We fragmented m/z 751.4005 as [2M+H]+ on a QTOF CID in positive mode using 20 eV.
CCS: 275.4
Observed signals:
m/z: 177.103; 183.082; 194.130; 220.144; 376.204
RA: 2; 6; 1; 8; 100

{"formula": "C20H26FN3O3", "name": "1-cyclopentyl-N-[1-(2-fluoro-4,5-dimethoxyphenyl)ethyl]-5-methyl-1H-pyrazole-4-carboxamide", "smiles": "COc1cc(F)c(C(C)NC(=O)c2cnn(C3CCCC3)c2C)cc1OC"}
